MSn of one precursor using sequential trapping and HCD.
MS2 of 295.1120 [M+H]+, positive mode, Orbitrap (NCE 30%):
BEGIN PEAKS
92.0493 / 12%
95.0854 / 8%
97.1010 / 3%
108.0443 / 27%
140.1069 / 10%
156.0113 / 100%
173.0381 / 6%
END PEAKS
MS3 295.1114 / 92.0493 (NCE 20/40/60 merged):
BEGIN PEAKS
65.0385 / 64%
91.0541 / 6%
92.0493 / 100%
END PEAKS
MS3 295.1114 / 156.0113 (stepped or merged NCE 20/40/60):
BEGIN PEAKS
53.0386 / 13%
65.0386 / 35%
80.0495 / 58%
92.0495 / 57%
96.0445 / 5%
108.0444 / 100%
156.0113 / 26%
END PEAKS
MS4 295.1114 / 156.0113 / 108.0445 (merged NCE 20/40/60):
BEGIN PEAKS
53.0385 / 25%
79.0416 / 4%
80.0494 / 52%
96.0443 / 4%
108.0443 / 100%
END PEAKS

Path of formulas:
C14H19N2O3S+, minus C8H13NO3S gives C6H6N+
C14H19N2O3S+, minus C8H13NO gives C6H6NO2S+, minus OS gives C6H6NO+
FORMULA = C14H18N2O3S
SMILES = O=C(NS(=O)(=O)Cc1cccnc1)C1CCC2CC2C1
